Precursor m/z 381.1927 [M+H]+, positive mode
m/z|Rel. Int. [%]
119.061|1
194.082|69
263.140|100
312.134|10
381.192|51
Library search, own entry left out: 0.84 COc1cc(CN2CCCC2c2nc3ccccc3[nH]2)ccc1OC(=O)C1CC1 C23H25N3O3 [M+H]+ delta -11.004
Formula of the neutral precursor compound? C21H24N4O3
Which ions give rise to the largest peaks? 263.140 C14H19N2O3+; 194.082 C10H12NO3+
What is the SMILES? COc1ccc(CN2CCCC2c2nc3ccccc3[nH]2)cc1OCC(N)=O
MS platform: Bruker timsTOF Pro 2
Which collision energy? 20 eV
CCS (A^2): 182.0
